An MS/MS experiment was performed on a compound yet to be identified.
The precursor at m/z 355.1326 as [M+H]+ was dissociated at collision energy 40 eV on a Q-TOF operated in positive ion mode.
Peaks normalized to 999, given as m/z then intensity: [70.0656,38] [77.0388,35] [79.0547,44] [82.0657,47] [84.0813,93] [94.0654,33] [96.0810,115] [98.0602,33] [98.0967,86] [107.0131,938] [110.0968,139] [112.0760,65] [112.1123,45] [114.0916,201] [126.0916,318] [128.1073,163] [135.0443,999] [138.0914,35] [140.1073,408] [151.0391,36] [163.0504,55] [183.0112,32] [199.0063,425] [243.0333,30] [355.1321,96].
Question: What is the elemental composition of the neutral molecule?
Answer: C16H22N2O5S
Question: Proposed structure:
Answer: O=S(=O)(NCC1CN(C2CC2)CCO1)c1cccc2c1OCCO2
